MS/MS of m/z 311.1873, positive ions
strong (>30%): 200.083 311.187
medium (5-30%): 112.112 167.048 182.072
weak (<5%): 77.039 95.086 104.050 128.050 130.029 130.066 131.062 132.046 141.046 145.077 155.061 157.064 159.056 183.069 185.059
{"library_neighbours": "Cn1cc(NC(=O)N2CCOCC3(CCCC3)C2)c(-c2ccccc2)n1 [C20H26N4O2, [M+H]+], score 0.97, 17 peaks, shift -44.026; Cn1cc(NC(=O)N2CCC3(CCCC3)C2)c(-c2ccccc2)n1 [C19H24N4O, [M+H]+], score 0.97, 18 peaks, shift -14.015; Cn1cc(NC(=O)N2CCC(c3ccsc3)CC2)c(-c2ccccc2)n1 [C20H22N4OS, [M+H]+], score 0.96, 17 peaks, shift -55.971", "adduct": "[M+H]+", "formula": "C18H22N4O", "precursor_ion": "C18H23N4O+", "smiles": "Cn1cc(NC(=O)N2CCC3(CCC3)C2)c(-c2ccccc2)n1", "instrument": "Bruker timsTOF Pro 2", "collision_energy": "20/40/60 eV combined", "ccs": "182.5"}
